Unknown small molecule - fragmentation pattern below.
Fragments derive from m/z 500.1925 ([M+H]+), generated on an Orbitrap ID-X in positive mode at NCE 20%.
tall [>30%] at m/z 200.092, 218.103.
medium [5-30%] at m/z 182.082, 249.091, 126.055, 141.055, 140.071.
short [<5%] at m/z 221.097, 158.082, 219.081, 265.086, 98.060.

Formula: C26H29NO9
Class: Organic oxygen compounds > Organooxygen compounds > Carbohydrates and carbohydrate conjugates
Groups: lactone; amide; alcohol; methoxy; glycoside; benzene ring
Smiles: COCC1OC(OC2OC(=O)C(C(O)c3ccccc3)=C2c2ccccc2)C(NC(C)=O)C(O)C1O
